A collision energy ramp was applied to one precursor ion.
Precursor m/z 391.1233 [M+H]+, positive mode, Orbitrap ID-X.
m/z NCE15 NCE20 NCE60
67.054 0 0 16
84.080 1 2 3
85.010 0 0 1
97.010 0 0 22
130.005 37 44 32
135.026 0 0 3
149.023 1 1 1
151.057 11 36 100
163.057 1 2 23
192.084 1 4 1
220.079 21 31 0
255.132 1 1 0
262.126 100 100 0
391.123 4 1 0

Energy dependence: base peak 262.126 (C15H20NOS+) at low CE -> 151.057 (C9H11S+) at high CE.
- Identify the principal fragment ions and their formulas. 262.126 C15H20NOS+; 220.079 C12H14NOS+; 163.057 C10H11S+; 151.057 C9H11S+; 130.005 C5H5ClNO+; 97.010 C5H5S+; 67.054 C5H7+
- Identify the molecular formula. C20H23ClN2O2S
- What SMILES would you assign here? O=C(N1CCC(Oc2ccncc2Cl)CC1)C1(c2cccs2)CCCC1
